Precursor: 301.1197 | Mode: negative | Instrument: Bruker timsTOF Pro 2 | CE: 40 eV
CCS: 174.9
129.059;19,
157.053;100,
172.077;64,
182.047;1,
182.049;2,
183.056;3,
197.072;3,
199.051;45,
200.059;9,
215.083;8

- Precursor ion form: [M-H]-
- Calculate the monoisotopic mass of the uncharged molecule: 302.1267
- Determine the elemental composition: C16H18N2O4
- Assign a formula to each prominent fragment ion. 215.083 C12H11N2O2-, 200.059 C11H8N2O2-, 199.051 C11H7N2O2-, 197.072 C12H9N2O-, 172.077 C11H10NO-, 157.053 C10H7NO-, 129.059 C9H7N-
- Structure, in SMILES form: COC(=O)CCNC(=O)c1c[nH]cc1-c1cccc(OC)c1
